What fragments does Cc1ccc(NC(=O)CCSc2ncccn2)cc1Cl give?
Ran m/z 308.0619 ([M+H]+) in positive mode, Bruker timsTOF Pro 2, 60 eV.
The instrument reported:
Mass	113.0173	107.0735	79.0294	140.0267	106.0657	125.0159	142.0424	77.0392	86.0064	104.0504	154.0420
Intensity	999	431	303	153	94	82	68	67	62	62	61
label	C4H5N2S+	C7H9N+	C4H3N2+	C7H7ClN+	C7H8N+	C7H6Cl+	C7H9ClN+	C6H5+	C3H4NS+	C7H6N+	C8H9ClN+
CCS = 171.8
